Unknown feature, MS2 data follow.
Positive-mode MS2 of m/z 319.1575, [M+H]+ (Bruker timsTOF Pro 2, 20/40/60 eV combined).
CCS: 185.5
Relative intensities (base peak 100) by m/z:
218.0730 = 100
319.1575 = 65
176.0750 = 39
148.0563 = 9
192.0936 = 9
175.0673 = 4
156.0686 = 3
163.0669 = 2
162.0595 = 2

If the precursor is [M+H]+, then M = 319.1575 - 1.0073 = 318.1502 Da.
Elemental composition C16H19FN4O2 (+3.2 ppm, RDBE 9), picked from 37 formulas within 10 ppm.
Main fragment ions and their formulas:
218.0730 C11H9FN3O+, loss of C5H11NO
192.0936 C10H11FN3+, loss of C6H9NO2
176.0750 C10H9FN2+, loss of C6H11N2O2
175.0673 C10H8FN2+, loss of C6H12N2O2
Matched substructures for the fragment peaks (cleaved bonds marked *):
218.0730 *C(=O)NCc1ccc(-n2ccnc2)c(F)c1
192.0936 *NCc1ccc(-n2ccnc2)c(F)c1
176.0750 *Cc1ccc(-n2ccnc2)c(F)c1
175.0673 *Cc1ccc(-n2ccnc2)c(F)c1
Correct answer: CC1(NC(=O)NCc2ccc(-n3ccnc3)c(F)c2)CCOC1 with formula C16H19FN4O2
